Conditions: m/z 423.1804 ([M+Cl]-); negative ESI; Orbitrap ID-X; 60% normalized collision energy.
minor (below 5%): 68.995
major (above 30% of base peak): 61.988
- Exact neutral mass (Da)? 388.2111
- Elemental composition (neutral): C20H28N4O4
- RDB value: 9
- Which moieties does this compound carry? amide, methoxy, urea, benzene ring, pyrrolidine
- SMILES: C12(NC(=O)CCNC(N)=O)CCCC1N(C(=O)c1ccc(C)cc1OC)CC2
- Structure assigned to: 3-(carbamoylamino)-N-[1-(2-methoxy-4-methylbenzoyl)-octahydrocyclopenta[b]pyrrol-3a-yl]propanamide
